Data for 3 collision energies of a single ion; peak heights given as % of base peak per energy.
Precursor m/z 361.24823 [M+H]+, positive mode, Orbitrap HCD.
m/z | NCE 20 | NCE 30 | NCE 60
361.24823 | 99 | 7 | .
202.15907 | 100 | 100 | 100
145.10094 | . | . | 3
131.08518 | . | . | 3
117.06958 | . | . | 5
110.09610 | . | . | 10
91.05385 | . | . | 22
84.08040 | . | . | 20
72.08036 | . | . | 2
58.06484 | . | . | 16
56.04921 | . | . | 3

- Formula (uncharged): C21H32N2O3
- Putative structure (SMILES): C(C)(CC)C(NC(=O)C(C)N1CCC(Cc2ccccc2)CC1)C(=O)O
